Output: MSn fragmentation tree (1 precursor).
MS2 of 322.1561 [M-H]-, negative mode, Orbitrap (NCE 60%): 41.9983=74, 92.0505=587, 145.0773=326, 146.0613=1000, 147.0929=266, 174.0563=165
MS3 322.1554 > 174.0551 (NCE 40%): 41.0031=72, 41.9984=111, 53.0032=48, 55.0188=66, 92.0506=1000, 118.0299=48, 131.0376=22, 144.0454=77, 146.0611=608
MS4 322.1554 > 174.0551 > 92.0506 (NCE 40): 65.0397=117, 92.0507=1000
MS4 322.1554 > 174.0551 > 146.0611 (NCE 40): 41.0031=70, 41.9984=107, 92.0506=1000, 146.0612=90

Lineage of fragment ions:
C19H20N3O2- -(C9H12N2)-> C10H8NO2- -(C4H2O2)-> C6H6N-
C19H20N3O2- -(C9H12N2)-> C10H8NO2- -(CO)-> C9H8NO-
What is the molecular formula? C19H21N3O2. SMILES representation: c1cc(C)ccc1C(C)=NNC(=O)CCC(=O)Nc1ccccc1. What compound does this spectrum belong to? 4-{2-[1-(4-methylphenyl)ethylidene]hydrazino}-4-oxo-N-phenylbutanamide.
